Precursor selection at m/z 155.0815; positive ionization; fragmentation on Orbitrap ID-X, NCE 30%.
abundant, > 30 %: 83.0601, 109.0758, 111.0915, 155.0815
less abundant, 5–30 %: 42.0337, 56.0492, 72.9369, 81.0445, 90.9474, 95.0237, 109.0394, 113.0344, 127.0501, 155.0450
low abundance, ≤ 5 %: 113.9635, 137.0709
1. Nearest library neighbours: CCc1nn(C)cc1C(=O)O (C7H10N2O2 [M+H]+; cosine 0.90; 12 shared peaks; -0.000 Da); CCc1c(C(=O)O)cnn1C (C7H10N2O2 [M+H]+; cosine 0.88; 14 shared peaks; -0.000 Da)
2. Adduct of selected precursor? [M+H]+
3. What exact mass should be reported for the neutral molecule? 154.0742
4. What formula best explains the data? C7H10N2O2
5. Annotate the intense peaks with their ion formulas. 127.0501 C5H7N2O2+, 113.0344 C4H5N2O2+, 111.0915 C6H11N2+, 109.0758 C6H9N2+, 109.0394 C5H5N2O+, 95.0237 C4H3N2O+, 83.0601 C4H7N2+, 81.0445 C4H5N2+
6. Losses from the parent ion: C2H4 (ethylene) to 127.0501; C3H6 (propene) to 113.0344; CO2 (carbon dioxide) to 111.0915; CH2O2 (formic acid (or H2O + CO)) to 109.0758
7. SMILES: CC(C)n1ccnc1C(=O)O
